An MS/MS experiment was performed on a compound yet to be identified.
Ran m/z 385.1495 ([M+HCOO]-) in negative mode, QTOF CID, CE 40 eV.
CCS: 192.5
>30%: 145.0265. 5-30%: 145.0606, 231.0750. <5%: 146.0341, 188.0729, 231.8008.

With [M+HCOO]- as the ion type, we get M = 385.1495 - 44.9982 = 340.1513.
Of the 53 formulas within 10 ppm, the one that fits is C16H19F3N4O (+0.6 ppm, RDBE 8).
Assign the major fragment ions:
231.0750 C10H10F3N2O-, loss of C7H10N2O2
145.0265 C7H4F3-, loss of C10H16N4O3
Bond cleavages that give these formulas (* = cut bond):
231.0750 *NC(=O)NC(C)c1ccc(C(F)(F)F)cc1
145.0265 *c1ccc(C(F)(F)F)cc1
Everything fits CC(NC(=O)NCCc1ccnn1C)c1ccc(C(F)(F)F)cc1, a C16H19F3N4O molecule.
